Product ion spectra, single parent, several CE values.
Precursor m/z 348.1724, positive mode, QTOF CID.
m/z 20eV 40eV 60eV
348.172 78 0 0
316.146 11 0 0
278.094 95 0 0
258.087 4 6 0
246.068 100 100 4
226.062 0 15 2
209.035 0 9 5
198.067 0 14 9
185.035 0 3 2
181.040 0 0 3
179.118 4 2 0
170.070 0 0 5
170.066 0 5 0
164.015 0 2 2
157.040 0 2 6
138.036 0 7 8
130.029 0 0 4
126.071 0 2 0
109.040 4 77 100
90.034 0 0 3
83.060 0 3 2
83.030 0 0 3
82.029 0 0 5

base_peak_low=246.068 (C12H9FN3O2+); base_peak_high=109.040 (C5H5N2O+)
1. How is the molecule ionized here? [M+H]+
2. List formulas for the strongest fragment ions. 316.146 C17H19FN3O2+; 278.094 C13H13FN3O3+; 246.068 C12H9FN3O2+; 226.062 C12H8N3O2+; 198.067 C11H8N3O+; 109.040 C5H5N2O+
3. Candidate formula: C18H22FN3O3
4. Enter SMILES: CCC(CC)n1ncc(C(=O)Nc2cccc(C(=O)OC)c2F)c1C
